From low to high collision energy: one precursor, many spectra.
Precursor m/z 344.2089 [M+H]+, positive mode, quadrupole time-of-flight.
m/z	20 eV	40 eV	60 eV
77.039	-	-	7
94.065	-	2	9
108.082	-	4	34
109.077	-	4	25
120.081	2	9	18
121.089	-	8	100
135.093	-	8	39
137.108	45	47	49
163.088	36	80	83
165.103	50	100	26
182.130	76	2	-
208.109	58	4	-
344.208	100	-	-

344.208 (C18H26N5O2+) dominates at low energy and 121.089 (C8H11N+) at high energy.
1. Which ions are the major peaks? 208.109 C10H14N3O2+; 182.130 C9H16N3O+; 165.103 C9H13N2O+; 163.088 C9H11N2O+; 137.108 C8H13N2+; 135.093 C8H11N2+; 121.089 C8H11N+; 120.081 C8H10N+
2. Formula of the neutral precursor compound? C18H25N5O2
3. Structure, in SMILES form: C(C)c1c(CC)n[nH]c(=O)c1CNC(=O)NCc1cc(C)nc(C)c1
4. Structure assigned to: 3-[(5,6-diethyl-3-oxo-2,3-dihydropyridazin-4-yl)methyl]-1-[(2,6-dimethylpyridin-4-yl)methyl]urea
